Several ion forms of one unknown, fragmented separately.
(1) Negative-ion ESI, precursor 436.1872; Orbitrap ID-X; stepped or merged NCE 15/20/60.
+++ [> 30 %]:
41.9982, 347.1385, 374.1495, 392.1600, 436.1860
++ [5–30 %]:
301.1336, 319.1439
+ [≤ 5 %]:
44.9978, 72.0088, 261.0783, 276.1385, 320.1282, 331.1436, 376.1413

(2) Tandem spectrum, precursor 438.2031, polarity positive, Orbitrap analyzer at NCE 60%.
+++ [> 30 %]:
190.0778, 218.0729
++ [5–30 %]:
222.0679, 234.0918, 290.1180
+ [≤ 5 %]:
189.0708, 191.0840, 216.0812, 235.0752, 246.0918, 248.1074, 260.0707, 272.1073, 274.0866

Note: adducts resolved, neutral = 437.1945 from 436.1872 as [M-H]-; 437.1958 from 438.2031 as [M+H]+.
{"formula": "C24H27N3O5", "fragments": "from the [M-H]- precursor, 392.1600 C22H22N3O4-, 374.1495 C22H20N3O3-, 347.1385 C21H19N2O3-, 319.1439 C20H19N2O2-, 41.9982 CNO-", "smiles": "CC(O)C(NC(=O)c1ccc(C#Cc2ccc(CN3CCOCC3)cc2)cc1)C(=O)NO"}
